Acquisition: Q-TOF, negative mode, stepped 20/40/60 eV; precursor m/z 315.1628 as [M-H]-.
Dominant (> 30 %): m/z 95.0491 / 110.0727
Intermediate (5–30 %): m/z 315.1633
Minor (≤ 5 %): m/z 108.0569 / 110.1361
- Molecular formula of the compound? C17H21FN4O
- Ion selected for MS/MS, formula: C17H20FN4O-
- Functional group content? urea, benzene ring, pyrrolidine, pyrazole, aryl fluoride
- Structural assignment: C1CC(Cc2ccc(F)cc2)N(C(=O)Nc2cc(C)nn2C)C1
